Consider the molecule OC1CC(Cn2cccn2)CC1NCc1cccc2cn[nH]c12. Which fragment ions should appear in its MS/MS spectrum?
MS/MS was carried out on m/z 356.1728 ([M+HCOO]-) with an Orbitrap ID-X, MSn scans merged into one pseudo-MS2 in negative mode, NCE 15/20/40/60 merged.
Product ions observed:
67.0300 (19, C3H3N2-), 117.0458 (22, C7H5N2-), 130.0536 (16, C8H6N2-), 131.0614 (23, C8H7N2-), 144.0567 (6, C8H6N3-), 146.0723 (15, C8H8N3-), 310.1673 (100, C17H20N5O-)
